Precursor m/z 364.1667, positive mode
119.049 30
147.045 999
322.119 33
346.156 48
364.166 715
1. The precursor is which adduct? [M+H]+
2. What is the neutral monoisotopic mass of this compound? 363.1583
3. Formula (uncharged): C21H21N3O3
4. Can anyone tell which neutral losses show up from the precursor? H2O (water) to 346.156, C3H6 (propene) to 322.119
5. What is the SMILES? CC(C)N(Cc1nc2ccccc2c(=O)[nH]1)C(=O)c1ccc2c(c1)COC2
6. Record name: N-[(4-oxo-3,4-dihydroquinazolin-2-yl)methyl]-N-(propan-2-yl)-1,3-dihydro-2-benzofuran-5-carboxamide
7. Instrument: Bruker timsTOF Pro 2
8. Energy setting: 20 eV
9. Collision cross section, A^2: 191.7
